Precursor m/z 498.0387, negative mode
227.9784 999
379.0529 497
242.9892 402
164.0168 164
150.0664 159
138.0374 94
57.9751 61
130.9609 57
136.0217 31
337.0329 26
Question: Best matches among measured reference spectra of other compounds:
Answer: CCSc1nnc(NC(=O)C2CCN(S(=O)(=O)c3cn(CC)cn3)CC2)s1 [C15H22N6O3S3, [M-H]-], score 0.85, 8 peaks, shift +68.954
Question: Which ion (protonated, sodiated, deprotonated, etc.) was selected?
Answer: [M-H]-
Question: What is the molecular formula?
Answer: C18H21N5O4S4
Question: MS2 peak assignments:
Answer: 242.9892 C8H7N2O3S2-; 227.9784 C8H6NO3S2-; 164.0168 C8H6NOS-; 138.0374 C7H8NS-; 57.9751 CNS-
Question: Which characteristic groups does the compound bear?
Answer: amide; sulfonamide; thioether; benzene ring; piperidine; thiazole
Question: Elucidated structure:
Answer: CCSc1nnc(NC(=O)C2CCN(S(=O)(=O)c3ccc4c(c3)sc(=O)n4C)CC2)s1
Question: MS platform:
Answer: Orbitrap ID-X
Question: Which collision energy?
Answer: NCE 60
